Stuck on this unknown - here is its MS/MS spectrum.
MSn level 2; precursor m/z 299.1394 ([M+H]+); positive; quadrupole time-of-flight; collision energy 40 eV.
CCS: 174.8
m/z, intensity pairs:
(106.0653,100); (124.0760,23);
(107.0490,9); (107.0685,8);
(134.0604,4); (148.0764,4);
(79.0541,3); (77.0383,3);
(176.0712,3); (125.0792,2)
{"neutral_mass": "298.1317", "fragments": "148.0764 C9H10NO+, 134.0604 C8H8NO+, 124.0760 C7H10NO+, 107.0490 C7H7O+, 106.0653 C7H8N+, 79.0541 C6H7+, 77.0383 C6H5+", "diagnostic_ions": "77.0383 = phenyl", "formula": "C17H18N2O3", "groups": "amide, phenol, benzene ring", "name": "2-(4-acetamidophenyl)-N-(2-hydroxy-4-methylphenyl)acetamide", "smiles": "CC(=O)Nc1ccc(CC(=O)Nc2ccc(C)cc2O)cc1"}
